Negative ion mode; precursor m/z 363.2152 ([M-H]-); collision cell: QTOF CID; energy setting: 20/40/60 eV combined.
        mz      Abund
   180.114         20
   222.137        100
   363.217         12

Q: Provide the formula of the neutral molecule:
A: C17H28N6O3
Q: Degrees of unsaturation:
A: 7
Q: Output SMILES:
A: CN(Cc1cc(=O)[nH]c(N)n1)C1CCN(C(=O)NCC2CCCCO2)C1
